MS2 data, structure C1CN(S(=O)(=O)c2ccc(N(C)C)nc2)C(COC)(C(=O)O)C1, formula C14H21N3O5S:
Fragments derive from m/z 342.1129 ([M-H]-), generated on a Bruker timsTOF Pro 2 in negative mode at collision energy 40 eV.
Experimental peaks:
strong (>30%): 121.0773 [C7H9N2-] 185.0389 [C7H9N2O2S-]
medium (5-30%): 141.9963 [C5H4NO2S-] 200.0517 [C7H10N3O2S-]
weak (<5%): 183.0219 [C7H7N2O2S-]
